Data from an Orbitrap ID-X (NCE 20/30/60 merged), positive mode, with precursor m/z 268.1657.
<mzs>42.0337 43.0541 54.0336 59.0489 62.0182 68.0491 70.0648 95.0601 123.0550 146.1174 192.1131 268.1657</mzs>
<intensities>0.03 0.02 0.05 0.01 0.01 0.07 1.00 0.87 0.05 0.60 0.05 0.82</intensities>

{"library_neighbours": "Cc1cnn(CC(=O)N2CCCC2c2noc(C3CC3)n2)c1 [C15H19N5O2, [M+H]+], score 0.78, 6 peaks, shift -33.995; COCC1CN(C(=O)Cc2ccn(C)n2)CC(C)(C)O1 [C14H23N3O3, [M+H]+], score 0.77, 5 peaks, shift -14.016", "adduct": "[M+H]+", "candidate_formulas": "C13H21N3O3 (+0.5 ppm), C11H23F2N3S (+1.3 ppm), C8H22ClN7O (+3.7 ppm), C10H22FN3O4 (-3.8 ppm), C7H22N7O2P (+4.4 ppm)", "formula": "C13H21N3O3", "fragments": "192.1131 C10H14N3O+, 146.1174 C7H16NO2+, 123.0550 C6H7N2O+, 95.0601 C5H7N2+, 70.0648 C4H8N+, 68.0491 C4H6N+, 54.0336 C3H4N+", "diagnostic_ions": "70.0648 = pyrrolinium (proline/pyrrolidine immonium)", "smiles": "COCCOC1CCN(C(=O)Cc2cnn(C)c2)C1"}
